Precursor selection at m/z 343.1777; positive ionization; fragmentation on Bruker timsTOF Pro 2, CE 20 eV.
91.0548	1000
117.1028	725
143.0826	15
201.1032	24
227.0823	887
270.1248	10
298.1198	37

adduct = [M+H]+
neutral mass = 342.1692
formula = C18H22N4O3
fragments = 298.1198 C16H16N3O3+; 227.0823 C13H11N2O2+; 117.1028 C5H13N2O+; 91.0548 C7H7+
diagnostic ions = 91.0548 = benzyl/tropylium
rdbe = 10
smiles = CC(NC(=O)Nc1ccnc(OCc2ccccc2)c1)C(=O)N(C)C
name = (2S)-2-({[2-(benzyloxy)pyridin-4-yl]carbamoyl}amino)-N,N-dimethylpropanamide
